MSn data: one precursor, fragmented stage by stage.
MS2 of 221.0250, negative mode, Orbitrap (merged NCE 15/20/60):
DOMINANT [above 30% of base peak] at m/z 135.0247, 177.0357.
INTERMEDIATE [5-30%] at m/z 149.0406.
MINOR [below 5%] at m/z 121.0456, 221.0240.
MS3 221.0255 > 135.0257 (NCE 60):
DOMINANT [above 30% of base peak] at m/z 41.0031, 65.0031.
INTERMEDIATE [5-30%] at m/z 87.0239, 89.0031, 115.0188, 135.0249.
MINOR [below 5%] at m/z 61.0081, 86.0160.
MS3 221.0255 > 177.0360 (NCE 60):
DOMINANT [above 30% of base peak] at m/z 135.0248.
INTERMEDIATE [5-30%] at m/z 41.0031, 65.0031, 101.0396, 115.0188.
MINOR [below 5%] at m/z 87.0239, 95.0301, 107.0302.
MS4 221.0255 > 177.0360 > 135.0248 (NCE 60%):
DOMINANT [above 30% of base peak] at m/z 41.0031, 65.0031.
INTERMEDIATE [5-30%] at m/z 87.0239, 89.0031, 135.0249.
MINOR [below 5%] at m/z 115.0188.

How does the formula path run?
C11H6FO4- -(C3H2O3)-> C8H4FO-
C11H6FO4- -(CO2)-> C10H6FO2- -(C2H2O)-> C8H4FO-
- Ion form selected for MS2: [M-H]-
- Which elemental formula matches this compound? C11H7FO4
- SMILES: Cc1c(C(=O)O)c(=O)oc2cc(F)ccc12
